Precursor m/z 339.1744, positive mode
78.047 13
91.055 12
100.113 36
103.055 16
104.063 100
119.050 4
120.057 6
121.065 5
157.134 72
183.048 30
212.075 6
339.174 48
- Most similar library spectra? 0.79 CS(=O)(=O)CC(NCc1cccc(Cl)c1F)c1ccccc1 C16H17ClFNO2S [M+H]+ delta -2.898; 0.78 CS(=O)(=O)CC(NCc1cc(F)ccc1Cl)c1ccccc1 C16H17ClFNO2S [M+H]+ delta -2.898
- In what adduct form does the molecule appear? [M+H]+
- Neutral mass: 338.1664
- Chemical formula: C17H26N2O3S
- Which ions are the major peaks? 183.048 C9H11O2S+, 157.134 C8H17N2O+, 104.063 C8H8+, 103.055 C8H7+, 100.113 C6H14N+
- Are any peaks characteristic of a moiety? 91.055 = benzyl/tropylium
- Compound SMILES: CC1CCCN(C(=O)CNC(CS(C)(=O)=O)c2ccccc2)C1
- Instrument: Bruker timsTOF Pro 2
- Collision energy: 20/40/60 eV combined
- CCS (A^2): 182.9
